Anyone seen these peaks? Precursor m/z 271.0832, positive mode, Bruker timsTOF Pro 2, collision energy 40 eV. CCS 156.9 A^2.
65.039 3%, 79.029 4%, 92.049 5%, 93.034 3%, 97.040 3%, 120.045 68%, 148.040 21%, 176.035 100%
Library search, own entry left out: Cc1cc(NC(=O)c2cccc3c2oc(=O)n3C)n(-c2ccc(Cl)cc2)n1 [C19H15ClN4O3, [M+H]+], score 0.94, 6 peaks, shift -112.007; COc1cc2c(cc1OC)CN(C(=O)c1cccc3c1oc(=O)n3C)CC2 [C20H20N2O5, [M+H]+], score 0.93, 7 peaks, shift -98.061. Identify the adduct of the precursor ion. [M+H]+. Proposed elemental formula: C13H10N4O3. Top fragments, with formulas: 176.035 C9H6NO3+; 148.040 C8H6NO2+; 120.045 C7H6NO+; 92.049 C6H6N+; 79.029 C4H3N2+. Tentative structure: Cn1c(=O)oc2c(C(=O)Nc3cnccn3)cccc21. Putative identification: 3-methyl-2-oxo-N-(pyrazin-2-yl)-2,3-dihydro-1,3-benzoxazole-7-carboxamide.
